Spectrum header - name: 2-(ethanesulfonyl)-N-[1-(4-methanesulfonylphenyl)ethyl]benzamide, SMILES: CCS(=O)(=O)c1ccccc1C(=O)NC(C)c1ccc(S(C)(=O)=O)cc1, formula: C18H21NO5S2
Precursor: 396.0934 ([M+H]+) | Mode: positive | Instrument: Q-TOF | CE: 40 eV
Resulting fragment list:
strong (>30%): 168.996
medium (5-30%): 121.065 170.993 197.027
weak (<5%): 183.048 199.025
Collision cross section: 188.9
